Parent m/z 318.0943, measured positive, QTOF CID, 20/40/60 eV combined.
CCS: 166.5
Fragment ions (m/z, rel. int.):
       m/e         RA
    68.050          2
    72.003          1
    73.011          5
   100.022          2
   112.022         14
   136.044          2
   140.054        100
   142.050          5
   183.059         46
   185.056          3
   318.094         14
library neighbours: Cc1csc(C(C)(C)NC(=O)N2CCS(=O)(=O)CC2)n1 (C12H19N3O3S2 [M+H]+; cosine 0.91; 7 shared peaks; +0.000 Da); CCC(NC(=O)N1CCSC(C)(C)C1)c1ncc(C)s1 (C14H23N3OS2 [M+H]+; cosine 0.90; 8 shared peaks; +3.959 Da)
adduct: [M+H]+
formula: C12H19N3O3S2
fragments: 183.059 C8H11N2OS+; 140.054 C7H10NS+; 112.022 C5H6NS+; 73.011 C3H5S+
smiles: CCC(NC(=O)N1CCS(=O)(=O)CC1)c1nc(C)cs1
